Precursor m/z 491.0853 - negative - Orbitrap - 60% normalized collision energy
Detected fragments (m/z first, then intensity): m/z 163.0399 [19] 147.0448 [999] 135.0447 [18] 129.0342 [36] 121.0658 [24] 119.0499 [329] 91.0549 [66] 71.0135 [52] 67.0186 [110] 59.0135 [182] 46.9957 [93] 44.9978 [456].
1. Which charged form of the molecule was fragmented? [M+HCOO]-
2. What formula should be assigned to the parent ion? C19H23O13S-
3. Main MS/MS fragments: 147.0448 C9H7O2-; 119.0499 C8H7O-; 91.0549 C7H7-; 71.0135 C3H3O2-; 67.0186 C4H3O-; 59.0135 C2H3O2-; 46.9957 CH3S-; 44.9978 CHO2-
4. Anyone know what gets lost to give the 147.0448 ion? C10H16O11S
5. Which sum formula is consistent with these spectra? C18H22O11S
6. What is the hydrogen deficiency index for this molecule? 8
7. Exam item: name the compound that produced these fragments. Paederoside
8. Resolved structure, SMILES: CSC(=O)OCC1=CC2OC(=O)C3=COC(OC4OC(CO)C(O)C(O)C4O)C1C32
9. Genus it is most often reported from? Paederia
